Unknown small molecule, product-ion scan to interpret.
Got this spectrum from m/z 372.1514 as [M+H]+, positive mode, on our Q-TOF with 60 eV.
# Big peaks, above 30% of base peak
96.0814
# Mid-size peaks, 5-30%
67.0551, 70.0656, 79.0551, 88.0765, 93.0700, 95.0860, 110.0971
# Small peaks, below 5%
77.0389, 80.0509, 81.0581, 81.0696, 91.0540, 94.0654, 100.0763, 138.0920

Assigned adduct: [M+H]+. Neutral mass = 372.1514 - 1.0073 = 371.1441 Da.
Mass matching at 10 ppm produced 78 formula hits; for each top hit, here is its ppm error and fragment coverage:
C10H17F4N9O2 0.0 ppm, 100%
C14H21N5O7 +0.1 ppm, 100%
C17H26ClN3O2S +1.9 ppm, 100%
C15H17N9O3 -3.5 ppm, 100%
Candidates C17H26ClN3O2S and C14H21N5O7 share identical fragment coverage; final call C17H26ClN3O2S (+1.9 ppm, RDBE 6).
Assigned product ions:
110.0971 C7H12N+, loss of C10H15ClN2O2S
96.0814 C6H10N+, loss of C11H17ClN2O2S
95.0860 C7H11+, loss of C10H16ClN3O2S
88.0765 C4H10NO+, loss of C13H17ClN2OS
67.0551 C5H7+, loss of C12H20ClN3O2S
Putative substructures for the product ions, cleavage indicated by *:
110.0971 *N1CCC(*)(CC)CC1
88.0765 *N1CCOCC1
Answer: C17H26ClN3O2S, CCC1(N2CCOCC2)CCN(C(=O)Nc2c(C)csc2Cl)CC1
